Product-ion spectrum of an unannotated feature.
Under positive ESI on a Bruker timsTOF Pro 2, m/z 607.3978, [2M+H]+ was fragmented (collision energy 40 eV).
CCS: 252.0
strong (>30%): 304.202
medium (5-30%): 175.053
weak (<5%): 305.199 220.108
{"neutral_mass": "303.1947", "precursor_ion": "C34H51N6O4+", "fragments": "304.202 C17H26N3O2+", "formula": "C17H25N3O2", "rdbe": "7", "groups": "amide; alcohol; benzene ring; imidazole", "smiles": "CCC(CC)CN(CC)C(=O)c1ccc2[nH]c(CO)nc2c1", "name": "N-ethyl-N-(2-ethylbutyl)-2-(hydroxymethyl)-1H-1,3-benzodiazole-5-carboxamide"}
